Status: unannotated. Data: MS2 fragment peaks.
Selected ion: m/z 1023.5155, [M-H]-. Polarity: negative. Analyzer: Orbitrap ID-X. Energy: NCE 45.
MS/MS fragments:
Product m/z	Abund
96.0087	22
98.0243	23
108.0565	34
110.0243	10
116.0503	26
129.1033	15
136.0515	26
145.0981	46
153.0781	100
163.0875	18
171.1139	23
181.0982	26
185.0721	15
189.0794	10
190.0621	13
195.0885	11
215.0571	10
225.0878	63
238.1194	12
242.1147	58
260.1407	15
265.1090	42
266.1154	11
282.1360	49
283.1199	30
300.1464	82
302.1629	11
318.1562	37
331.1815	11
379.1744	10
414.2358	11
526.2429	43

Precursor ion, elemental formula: C50H67N14O10-
What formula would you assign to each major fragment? 171.1139 C8H15N2O2-; 116.0503 C8H6N-
Can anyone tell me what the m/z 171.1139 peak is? C8H15N2O2-
Molecular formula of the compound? C50H68N14O10
Compound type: Carboxylic acids and derivatives / Amino acids, peptides, and analogues
Proposed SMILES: CCCCC(NC(C)=O)C(=O)NC1CC(=O)NCCCCC(C(=O)O)NC(=O)C(Cc2c[nH]c3ccccc23)NC(=O)C(CCCN=C(N)N)NC(=O)C(Cc2ccccc2)NC(=O)C(Cc2cnc[nH]2)NC1=O
Proper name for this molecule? Bremelanotide
